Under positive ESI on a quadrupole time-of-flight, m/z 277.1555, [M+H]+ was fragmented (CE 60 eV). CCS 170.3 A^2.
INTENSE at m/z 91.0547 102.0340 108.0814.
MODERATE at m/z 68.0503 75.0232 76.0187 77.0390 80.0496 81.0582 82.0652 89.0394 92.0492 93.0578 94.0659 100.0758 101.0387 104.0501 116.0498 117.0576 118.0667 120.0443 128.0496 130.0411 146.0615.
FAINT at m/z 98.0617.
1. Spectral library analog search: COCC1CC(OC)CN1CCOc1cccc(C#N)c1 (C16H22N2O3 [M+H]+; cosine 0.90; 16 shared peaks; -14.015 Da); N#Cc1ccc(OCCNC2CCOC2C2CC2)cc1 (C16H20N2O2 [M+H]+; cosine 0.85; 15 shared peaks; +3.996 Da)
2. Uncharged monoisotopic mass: 276.1474
3. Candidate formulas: C12H21FN2O4 (-1.1 ppm), C15H20N2O3 (+3.0 ppm), C13H22F2N2S (+3.8 ppm), C13H17FN6 (-6.0 ppm), C8H17FN8O2 (+8.6 ppm); 14 CHNOPSFCl formulas within 10 ppm
4. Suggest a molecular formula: C15H20N2O3
5. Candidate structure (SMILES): c1ccc(C#N)cc1OCCN1CC(OC)CC1CO
